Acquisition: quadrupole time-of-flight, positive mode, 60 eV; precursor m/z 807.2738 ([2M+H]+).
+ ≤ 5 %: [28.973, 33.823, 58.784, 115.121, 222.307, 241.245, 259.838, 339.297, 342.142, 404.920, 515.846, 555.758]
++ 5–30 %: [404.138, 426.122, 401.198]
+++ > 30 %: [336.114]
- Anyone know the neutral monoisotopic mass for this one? 403.1332
- Molecular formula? C23H18FN3O3
- What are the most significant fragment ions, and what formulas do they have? 336.114 C19H15FN3O2+
- Putative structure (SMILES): Cc1ccc(O)c(-c2n[nH]c3c2C(c2ccccc2F)N(Cc2ccco2)C3=O)c1
- Proposed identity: 4-(2-fluorophenyl)-5-[(furan-2-yl)methyl]-3-(2-hydroxy-5-methylphenyl)-1H,4H,5H,6H-pyrrolo[3,4-c]pyrazol-6-one
